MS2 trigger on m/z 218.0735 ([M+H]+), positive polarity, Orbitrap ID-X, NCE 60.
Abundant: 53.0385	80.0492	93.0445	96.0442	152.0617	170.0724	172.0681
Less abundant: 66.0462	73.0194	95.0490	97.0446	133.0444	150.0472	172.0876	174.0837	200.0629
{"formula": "C8H9F2N3O2", "fragments": "172.0681 C7H8F2N3+; 170.0724 C7H9FN3O+; 152.0617 C7H7FN3+", "neutral_losses": "CH2O2 (formic acid (or H2O + CO)) to 172.0681", "name": "3-(difluoromethyl)-5H,6H,7H,8H-[1,2,4]triazolo[4,3-a]pyridine-6-carboxylic acid", "smiles": "O=C(O)C1CCc2nnc(C(F)F)n2C1"}
